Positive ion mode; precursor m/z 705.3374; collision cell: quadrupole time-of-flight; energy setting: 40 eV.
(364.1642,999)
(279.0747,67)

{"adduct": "[2M+Na]+", "formula": "C19H23N3O3", "precursor_ion": "C38H46N6NaO6+", "fragments": "364.1642 C19H23N3NaO3+, 279.0747 C14H12N2NaO3+", "groups": "amide; urea; benzene ring; furan", "smiles": "C1CCC1N(C)C(=O)NCc1cccc(C(=O)NCc2ccco2)c1"}
